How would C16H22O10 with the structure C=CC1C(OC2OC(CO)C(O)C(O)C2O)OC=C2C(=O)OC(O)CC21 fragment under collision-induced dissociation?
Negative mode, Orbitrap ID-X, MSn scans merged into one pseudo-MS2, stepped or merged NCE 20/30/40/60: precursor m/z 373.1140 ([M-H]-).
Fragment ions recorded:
373.1130 41 C16H21O10-
193.0496 74 C10H9O4-
149.0602 37 C9H9O2-
119.0342 18 C4H7O4-
113.0237 15 C5H5O3-
101.0238 25 C4H5O3-
97.0292 76 C5H5O2-
93.0344 24 C6H5O-
89.0237 42 C3H5O3-
79.0189 20 C5H3O-
71.0132 34 C3H3O2-
69.0344 72 C4H5O-
59.0133 100 C2H3O2-
55.0188 27 C3H3O-
43.0187 13 C2H3O-
41.0031 18 C2HO-
